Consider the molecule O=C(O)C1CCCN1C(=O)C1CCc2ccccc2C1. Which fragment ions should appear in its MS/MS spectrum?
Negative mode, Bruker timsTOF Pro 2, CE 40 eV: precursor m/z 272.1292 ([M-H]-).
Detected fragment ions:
S (> 30 %):
114.0561 [C5H8NO2-]
M (5–30 %):
157.0659 [C11H9O-] 159.0814 [C11H11O-]
W (≤ 5 %):
129.0712 [C10H9-] 200.1074 [C13H14NO-]
